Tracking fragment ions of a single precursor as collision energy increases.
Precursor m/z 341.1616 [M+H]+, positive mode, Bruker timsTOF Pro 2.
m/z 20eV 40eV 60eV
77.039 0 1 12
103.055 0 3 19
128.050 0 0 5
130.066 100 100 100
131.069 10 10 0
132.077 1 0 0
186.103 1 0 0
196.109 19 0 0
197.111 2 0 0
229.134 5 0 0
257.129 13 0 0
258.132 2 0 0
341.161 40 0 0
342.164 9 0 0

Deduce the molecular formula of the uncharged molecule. C18H20N4O3
Inferred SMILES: COC1CC(c2nc(C)no2)N(C(=O)Cn2ccc3ccccc32)C1
Structure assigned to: 2-(1H-indol-1-yl)-1-[(2R,4S)-4-methoxy-2-(3-methyl-1,2,4-oxadiazol-5-yl)pyrrolidin-1-yl]ethan-1-one
